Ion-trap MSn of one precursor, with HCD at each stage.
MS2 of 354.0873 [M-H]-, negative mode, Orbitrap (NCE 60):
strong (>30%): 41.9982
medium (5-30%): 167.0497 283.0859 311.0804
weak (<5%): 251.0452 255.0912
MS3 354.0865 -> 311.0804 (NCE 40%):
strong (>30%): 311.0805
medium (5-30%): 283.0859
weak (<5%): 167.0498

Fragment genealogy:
C21H12N3O3- -(CHNO)-> C20H11N2O2-
FORMULA	C21H13N3O3
CLASS	Diazanaphthalenes / Benzodiazines
SMILES	O=C1Nc2ccccc2-c2nc3ccccc3c(=O)n2-c2c(O)cccc21
